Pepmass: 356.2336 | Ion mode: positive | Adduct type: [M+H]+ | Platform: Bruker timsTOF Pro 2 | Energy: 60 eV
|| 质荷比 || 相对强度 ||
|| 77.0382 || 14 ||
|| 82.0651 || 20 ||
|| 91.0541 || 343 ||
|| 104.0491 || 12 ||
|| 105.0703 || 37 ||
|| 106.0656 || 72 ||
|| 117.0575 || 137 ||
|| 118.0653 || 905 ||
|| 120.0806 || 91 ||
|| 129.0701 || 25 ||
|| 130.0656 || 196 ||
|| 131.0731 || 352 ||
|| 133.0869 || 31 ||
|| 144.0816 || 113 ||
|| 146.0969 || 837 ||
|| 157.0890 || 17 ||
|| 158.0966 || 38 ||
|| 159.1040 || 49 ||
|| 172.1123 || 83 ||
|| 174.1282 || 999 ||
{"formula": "C21H29N3O2", "smiles": "CN(Cc1ccccc1N1CCCCC1)C(=O)C1CC(=O)N(C2CC2)C1"}
